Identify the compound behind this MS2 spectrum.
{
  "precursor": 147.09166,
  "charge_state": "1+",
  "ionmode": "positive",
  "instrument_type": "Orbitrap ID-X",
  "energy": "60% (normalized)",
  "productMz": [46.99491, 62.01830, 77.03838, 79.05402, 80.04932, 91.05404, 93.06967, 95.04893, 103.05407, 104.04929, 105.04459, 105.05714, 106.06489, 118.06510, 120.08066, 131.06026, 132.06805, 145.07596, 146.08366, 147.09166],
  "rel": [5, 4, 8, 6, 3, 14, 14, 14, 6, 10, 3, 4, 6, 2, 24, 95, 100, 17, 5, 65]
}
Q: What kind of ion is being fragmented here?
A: [M+H]+
Q: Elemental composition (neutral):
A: C9H10N2
Q: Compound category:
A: Benzimidazoles
Q: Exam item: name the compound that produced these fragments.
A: 5,6-Dimethylbenzimidazole
Q: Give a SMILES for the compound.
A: c1nc2cc(C)c(C)cc2[nH]1
